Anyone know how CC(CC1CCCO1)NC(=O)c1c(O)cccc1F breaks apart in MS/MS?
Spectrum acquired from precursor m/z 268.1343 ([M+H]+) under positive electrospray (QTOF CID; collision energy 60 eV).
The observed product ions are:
67.055 3
71.050 4
77.039 3
83.030 59
95.086 3
111.025 14
139.020 100
Collision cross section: 157.3
